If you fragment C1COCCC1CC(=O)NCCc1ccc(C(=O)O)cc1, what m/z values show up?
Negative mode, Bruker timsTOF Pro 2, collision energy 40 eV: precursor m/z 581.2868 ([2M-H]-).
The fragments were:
mz,intensity
216.1389,2
246.1488,12
290.1395,100
Collision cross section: 252.1
